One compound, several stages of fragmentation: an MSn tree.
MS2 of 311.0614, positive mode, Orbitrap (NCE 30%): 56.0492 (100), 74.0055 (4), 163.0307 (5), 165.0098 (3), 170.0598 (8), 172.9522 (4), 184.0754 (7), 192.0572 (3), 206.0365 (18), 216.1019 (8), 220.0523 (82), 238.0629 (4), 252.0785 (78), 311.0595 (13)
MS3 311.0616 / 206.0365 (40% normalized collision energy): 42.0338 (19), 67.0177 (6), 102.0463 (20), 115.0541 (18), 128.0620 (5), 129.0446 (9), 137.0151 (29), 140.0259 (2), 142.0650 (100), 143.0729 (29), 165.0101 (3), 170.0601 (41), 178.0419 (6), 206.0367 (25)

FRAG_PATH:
C14H16ClN2O2S+, minus C3H7NOS gives C11H9ClNO+
Question: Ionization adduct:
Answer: [M+H]+
Question: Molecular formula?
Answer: C14H15ClN2O2S
Question: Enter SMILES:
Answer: COC(=O)C1=C(C)N(C)C(=S)NC1c1ccccc1Cl
